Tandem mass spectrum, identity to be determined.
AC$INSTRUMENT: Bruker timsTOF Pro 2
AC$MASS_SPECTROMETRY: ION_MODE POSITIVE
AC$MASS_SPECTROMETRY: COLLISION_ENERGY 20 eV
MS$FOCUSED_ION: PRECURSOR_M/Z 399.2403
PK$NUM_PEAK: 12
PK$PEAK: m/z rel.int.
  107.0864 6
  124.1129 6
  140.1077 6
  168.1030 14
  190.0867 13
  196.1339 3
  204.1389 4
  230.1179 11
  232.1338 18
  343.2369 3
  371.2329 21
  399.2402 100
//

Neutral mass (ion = [M+H]+): 399.2403 - 1.0073 = 398.2330 Da.
Neutral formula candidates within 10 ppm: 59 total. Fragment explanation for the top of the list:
C17H33F3N4OS +0.8 ppm, 97%
C15H30N10OS +1.4 ppm, 100%
C22H30N4O3 +3.1 ppm, 100%
C16H31N8O2P +5.7 ppm, 100%
Fragment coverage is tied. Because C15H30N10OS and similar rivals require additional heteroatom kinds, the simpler C22H30N4O3 is chosen (+3.1 ppm; RDBE 10).
What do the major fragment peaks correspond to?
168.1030 C9H14NO2+, loss of C13H17N3O
140.1077 C8H14NO+, loss of C14H17N3O2
124.1129 C8H14N+, loss of C14H17N3O3
107.0864 C8H11+, loss of C14H20N4O3
Pieces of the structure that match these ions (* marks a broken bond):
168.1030 *C(=O)N1CC2CCCC(C1)C2O
140.1077 *N1CC2CCCC(C1)C2O
124.1129 *C1C2CCCC1CN(*)C2
Verdict: CCc1c(C(=O)N2CC3CCCC(C2)C3O)nnn1-c1ccc(OC(C)C)cc1 (formula C22H30N4O3).
A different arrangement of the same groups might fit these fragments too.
